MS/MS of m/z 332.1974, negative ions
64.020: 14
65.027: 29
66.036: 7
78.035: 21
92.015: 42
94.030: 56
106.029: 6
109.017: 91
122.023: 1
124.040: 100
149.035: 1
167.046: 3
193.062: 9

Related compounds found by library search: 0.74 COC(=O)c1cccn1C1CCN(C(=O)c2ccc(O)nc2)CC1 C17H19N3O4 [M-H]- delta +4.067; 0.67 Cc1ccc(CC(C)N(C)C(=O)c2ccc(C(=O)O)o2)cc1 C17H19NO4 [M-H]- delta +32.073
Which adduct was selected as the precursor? [M-H]-
Candidate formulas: C12H28N7O2P (+1.4 ppm), C18H27N3O3 (-1.7 ppm), C13H27F4N3O2 (+2.2 ppm), C16H26F3N3O (+5.6 ppm); 17 CHNOPSFCl formulas within 10 ppm
Which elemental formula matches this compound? C18H27N3O3
Which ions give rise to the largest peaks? 193.062 C9H9N2O3-; 124.040 C6H6NO2-; 109.017 C5H3NO2-; 94.030 C5H4NO-; 92.015 C5H2NO-; 78.035 C5H4N-; 65.027 C4H3N-; 64.020 C4H2N-
Anyone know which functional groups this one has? ester, amide, methoxy, tertiary amine, piperidine
What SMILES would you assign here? COC(=O)c1ccc(C(=O)NC2CCN(C3CCCCC3)CC2)[nH]1
So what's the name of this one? methyl 5-[(1-cyclohexylpiperidin-4-yl)carbamoyl]-1H-pyrrole-2-carboxylate
Instrument: Bruker timsTOF Pro 2
Collision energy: 60 eV
Collision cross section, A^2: 194.2
